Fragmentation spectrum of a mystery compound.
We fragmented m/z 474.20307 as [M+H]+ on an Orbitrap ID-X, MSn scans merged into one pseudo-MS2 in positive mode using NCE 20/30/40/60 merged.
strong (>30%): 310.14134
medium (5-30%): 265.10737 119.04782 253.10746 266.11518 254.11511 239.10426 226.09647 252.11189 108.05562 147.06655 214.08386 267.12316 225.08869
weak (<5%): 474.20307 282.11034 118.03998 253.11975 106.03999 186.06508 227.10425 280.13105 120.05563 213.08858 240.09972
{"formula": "C20H27N9O3S", "smiles": "CS(=O)(=O)N1CCN(Cc2cn3cc(-c4cnc(N)nc4)nc(N4CCOCC4)c3n2)CC1"}
